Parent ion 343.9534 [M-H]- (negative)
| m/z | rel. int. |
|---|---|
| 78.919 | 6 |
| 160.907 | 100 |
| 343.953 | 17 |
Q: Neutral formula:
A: C11H12BrN3OS2
Q: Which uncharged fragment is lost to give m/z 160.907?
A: C7H9N3OS
Q: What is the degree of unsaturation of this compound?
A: 7
Q: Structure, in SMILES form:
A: N(C(=O)c1sccc1Br)c1nnc(C(C)(C)C)s1
Q: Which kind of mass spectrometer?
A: Orbitrap ID-X
Q: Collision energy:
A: NCE 30
